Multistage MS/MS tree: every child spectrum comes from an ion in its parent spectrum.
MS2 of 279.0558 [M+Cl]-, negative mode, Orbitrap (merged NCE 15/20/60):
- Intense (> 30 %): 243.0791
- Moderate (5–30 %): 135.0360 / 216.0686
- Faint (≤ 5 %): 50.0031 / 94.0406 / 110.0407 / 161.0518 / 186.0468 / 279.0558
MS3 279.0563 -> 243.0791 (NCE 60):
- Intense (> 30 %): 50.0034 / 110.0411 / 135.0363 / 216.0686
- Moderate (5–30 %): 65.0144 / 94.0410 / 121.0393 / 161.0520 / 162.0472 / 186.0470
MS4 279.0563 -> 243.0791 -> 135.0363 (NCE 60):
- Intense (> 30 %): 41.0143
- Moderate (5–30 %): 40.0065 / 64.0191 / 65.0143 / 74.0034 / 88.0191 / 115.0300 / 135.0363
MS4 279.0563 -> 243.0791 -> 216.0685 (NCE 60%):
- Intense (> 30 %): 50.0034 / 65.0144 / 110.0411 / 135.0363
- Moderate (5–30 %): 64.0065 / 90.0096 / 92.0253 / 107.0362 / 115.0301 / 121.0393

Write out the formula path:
C11H9ClFN6- -(ClH)-> C11H8FN6- -(CHN)-> C10H7FN5-
FORMULA	C11H9FN6
CLASS	Pyrazolo3,4-dpyrimidines
SMILES	Nc1ncnc2n[nH]c(Nc3ccc(F)cc3)c12
